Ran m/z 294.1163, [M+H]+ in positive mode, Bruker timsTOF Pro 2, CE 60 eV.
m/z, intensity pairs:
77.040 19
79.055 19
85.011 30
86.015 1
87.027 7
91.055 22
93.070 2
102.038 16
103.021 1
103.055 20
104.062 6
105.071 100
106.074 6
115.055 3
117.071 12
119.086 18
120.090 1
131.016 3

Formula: C15H19NO3S
Smiles: Cc1ccc(CCC(=O)NC2(C(=O)O)CCSC2)cc1
